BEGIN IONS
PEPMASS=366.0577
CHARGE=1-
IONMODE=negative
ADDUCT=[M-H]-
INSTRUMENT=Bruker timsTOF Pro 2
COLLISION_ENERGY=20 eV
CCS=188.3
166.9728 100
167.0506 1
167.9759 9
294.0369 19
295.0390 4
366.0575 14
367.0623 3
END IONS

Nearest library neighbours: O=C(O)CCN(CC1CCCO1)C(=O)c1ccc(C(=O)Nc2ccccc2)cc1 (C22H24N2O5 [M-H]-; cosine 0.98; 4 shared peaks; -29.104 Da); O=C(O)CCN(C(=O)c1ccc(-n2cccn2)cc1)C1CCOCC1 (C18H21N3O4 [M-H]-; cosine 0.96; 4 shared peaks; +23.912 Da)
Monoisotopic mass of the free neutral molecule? 367.0645
Predicted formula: C17H18ClNO4S
Lost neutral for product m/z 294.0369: C3H4O2
Name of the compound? 3-[1-(3-chloro-1-benzothiophen-2-yl)-N-(oxan-4-yl)formamido]propanoic acid
Structural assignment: C(CC(=O)O)N(C(=O)c1sc2ccccc2c1Cl)C1CCOCC1
